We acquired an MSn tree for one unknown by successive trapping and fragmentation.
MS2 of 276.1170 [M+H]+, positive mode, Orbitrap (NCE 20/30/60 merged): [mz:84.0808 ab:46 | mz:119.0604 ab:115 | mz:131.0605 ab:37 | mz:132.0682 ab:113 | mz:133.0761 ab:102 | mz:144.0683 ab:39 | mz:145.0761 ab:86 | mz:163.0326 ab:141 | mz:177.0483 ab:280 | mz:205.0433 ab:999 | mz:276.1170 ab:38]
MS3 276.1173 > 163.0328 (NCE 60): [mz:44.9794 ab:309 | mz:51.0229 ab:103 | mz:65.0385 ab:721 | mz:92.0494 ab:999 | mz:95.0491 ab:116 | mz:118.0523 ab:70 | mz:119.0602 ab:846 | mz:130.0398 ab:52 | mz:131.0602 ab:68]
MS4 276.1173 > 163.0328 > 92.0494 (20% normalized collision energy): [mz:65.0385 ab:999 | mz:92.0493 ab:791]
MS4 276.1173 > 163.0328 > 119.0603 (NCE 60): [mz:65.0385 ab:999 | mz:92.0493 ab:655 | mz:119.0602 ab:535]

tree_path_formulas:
C14H18N3OS+ -(C6H11NO)-> C8H7N2S+ -(C2HNS)-> C6H6N+
C14H18N3OS+ -(C6H11NO)-> C8H7N2S+ -(CS)-> C7H7N2+
Formula	C14H17N3OS
Smiles	CC1CN(C(=O)CSc2nc3ccccc3n2C)C1
